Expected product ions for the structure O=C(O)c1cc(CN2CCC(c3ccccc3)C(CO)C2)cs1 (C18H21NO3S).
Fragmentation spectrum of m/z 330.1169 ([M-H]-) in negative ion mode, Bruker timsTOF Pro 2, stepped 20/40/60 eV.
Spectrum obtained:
286.126 100
131.086 24
256.116 21
284.110 13
268.118 12
82.995 7
208.078 5
143.087 4
330.117 3
91.055 2
